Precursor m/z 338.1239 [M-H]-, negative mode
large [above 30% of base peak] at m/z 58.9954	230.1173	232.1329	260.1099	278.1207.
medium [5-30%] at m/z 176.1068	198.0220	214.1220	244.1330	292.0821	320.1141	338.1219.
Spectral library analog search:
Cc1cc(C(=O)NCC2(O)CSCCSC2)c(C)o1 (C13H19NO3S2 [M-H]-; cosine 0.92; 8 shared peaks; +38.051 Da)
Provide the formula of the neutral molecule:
C17H25NO2S2
Can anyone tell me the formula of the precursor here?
C17H24NO2S2-
Identify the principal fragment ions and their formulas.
278.1207 C15H20NO2S-, 260.1099 C15H18NOS-, 232.1329 C14H18NO2-, 230.1173 C14H16NO2-, 58.9954 C2H3S-
List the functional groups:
amide; alcohol; thioether; benzene ring
What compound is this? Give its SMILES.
CC(C)(C)c1ccc(C(=O)NCC2(O)CSCCSC2)cc1
Which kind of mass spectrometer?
Orbitrap ID-X
Which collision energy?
30% (normalized)
